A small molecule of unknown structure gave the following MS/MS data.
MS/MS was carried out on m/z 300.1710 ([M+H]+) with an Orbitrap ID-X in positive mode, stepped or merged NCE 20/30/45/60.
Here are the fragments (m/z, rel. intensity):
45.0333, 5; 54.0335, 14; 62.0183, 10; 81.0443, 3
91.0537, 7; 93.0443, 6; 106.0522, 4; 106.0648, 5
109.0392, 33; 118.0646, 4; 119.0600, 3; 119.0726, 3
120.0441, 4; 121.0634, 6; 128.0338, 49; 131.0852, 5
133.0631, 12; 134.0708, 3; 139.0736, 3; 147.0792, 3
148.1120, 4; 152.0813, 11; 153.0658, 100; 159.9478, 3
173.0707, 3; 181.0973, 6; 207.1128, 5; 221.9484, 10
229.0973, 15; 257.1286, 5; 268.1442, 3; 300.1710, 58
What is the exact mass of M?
299.1634
What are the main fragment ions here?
229.0973 C13H13N2O2+, 153.0658 C7H9N2O2+, 133.0631 C7H7N3+, 109.0392 C5H5N2O+, 54.0335 C3H4N+
What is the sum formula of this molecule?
C17H21N3O2
Functional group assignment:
amide; aniline nitrogen; benzene ring; piperazine
Can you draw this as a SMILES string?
CCC1CN(c2ccccc2)CCN1C(=O)c1coc(C)n1
